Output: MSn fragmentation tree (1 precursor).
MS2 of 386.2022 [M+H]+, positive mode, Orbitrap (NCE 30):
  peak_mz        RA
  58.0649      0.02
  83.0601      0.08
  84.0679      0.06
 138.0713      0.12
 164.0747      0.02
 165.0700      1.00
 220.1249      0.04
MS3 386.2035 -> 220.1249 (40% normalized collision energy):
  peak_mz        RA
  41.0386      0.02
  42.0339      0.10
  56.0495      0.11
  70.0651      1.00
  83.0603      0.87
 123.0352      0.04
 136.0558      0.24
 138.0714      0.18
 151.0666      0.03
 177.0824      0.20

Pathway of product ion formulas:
C25H25FN3+ -(C13H10)-> C12H15FN3+
{"formula": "C25H24FN3", "name": "4-(9H-fluoren-9-yl)-N-[(1E)-1-(4-fluorophenyl)ethylidene]piperazin-1-amine", "smiles": "CC(=NN1CCN(C2c3ccccc3-c3ccccc32)CC1)c1ccc(F)cc1"}
